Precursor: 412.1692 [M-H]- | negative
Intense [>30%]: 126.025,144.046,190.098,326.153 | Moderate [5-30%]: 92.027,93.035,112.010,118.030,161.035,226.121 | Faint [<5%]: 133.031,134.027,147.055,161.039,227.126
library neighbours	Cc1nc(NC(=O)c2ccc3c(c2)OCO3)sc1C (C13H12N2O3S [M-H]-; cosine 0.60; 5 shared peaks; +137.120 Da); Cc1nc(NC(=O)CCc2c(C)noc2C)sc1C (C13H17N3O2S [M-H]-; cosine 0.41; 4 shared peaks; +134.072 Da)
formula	C22H27N3O3S
smiles	COc1ccccc1C(=O)N1C(C(=O)Nc2nc(C)c(C)s2)CC2CCCCC21
instrument	Bruker timsTOF Pro 2
collision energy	60 eV
ccs	201.9
